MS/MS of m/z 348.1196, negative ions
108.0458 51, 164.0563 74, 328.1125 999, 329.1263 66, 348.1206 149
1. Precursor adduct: [M-H]-
2. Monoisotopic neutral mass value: 349.1260
3. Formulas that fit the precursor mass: C12H23F3NO5P (+0.8 ppm), C17H20FN3O2S (+2.4 ppm), C9H25ClFN7S2 (-4.8 ppm), C19H18F3NO2 (-6.0 ppm), C12H20F5N3OS (+6.2 ppm); 74 CHNOPSFCl formulas within 10 ppm
4. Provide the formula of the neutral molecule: C17H20FN3O2S
5. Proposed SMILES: Cn1ccc(C(=O)NCC2CC(F)CN2Cc2cccs2)cc1=O
6. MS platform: Bruker timsTOF Pro 2
7. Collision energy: 20 eV
8. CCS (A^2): 187.3
